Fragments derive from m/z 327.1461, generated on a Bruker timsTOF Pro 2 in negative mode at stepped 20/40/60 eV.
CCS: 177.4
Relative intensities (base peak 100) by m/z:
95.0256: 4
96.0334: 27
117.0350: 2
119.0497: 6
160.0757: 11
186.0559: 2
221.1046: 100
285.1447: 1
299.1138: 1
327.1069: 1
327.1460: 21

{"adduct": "[M-H]-", "fragments": "160.0757 C10H10NO-; 119.0497 C8H7O-; 96.0334 C4H4N2O-", "formula": "C17H20N4O3", "smiles": "COc1nn(C)cc1CNC(=O)NC(C)c1cc2ccccc2o1"}
